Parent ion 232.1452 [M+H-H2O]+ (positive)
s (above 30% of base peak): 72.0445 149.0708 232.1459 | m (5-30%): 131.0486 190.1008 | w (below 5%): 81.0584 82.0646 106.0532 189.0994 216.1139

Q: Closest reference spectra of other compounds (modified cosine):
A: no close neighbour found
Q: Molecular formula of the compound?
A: C13H19N3O2
Q: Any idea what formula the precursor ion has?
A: C13H18N3O+
Q: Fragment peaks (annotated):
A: 216.1139 C12H14N3O+, 149.0708 C8H9N2O+, 106.0532 C6H6N2+, 81.0584 C5H7N+, 72.0445 C3H6NO+
Q: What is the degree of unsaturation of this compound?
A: 6
Q: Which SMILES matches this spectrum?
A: CC(C)CC(=O)Nc1ccc(C(=O)N(C)C)cn1
Q: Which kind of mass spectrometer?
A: Bruker timsTOF Pro 2
Q: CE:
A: 20/40/60 eV combined
Q: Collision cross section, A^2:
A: 160.4
